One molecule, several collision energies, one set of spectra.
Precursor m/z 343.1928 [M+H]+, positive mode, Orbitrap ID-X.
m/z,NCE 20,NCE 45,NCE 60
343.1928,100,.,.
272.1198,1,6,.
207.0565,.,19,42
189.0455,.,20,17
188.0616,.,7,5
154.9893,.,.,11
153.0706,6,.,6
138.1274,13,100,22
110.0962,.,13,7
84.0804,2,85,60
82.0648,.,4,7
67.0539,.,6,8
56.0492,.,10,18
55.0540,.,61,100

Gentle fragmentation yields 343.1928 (C19H24FN4O+) as the main ion, while stronger fragmentation makes 55.0540 (C4H7+) the main ion.
fragments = 189.0455 C10H6FN2O+; 138.1274 C9H16N+; 110.0962 C7H12N+; 84.0804 C5H10N+; 56.0492 C3H6N+; 55.0540 C4H7+
formula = C19H23FN4O
smiles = O=C(NC1CCN(CC2CC2)CC1)c1ccn(-c2ccc(F)cc2)n1
